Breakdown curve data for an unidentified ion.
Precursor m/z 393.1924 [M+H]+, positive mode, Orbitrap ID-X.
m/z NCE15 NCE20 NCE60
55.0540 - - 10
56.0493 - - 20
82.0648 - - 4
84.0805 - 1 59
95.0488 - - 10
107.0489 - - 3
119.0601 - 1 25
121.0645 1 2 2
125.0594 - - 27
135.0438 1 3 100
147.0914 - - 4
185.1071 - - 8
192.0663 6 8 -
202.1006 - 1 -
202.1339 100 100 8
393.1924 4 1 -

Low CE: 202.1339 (C12H16N3+) most intense. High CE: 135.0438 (C8H7O2+) most intense.
Question: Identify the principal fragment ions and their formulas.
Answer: 202.1339 C12H16N3+; 135.0438 C8H7O2+; 119.0601 C7H7N2+; 84.0805 C5H10N+; 56.0493 C3H6N+; 55.0540 C4H7+
Question: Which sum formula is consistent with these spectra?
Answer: C22H24N4O3
Question: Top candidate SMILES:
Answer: COc1cccc(C(=O)NCC(=O)N2CCC(c3c[nH]c4ncccc34)CC2)c1
